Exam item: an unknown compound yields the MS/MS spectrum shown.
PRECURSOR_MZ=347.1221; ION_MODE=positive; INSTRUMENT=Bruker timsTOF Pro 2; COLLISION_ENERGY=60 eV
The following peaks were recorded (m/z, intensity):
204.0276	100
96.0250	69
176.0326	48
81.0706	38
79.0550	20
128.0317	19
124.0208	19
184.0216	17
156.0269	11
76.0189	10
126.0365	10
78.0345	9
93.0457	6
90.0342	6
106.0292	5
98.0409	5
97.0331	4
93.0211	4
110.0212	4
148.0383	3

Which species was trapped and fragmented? [M+H]+
Candidate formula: C15H17F3N2O4
Structural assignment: O=C(NC1CCC(C(=O)O)CC1)c1cccnc1OCC(F)(F)F
Which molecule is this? 4-[2-(2,2,2-trifluoroethoxy)pyridine-3-amido]cyclohexane-1-carboxylic acid
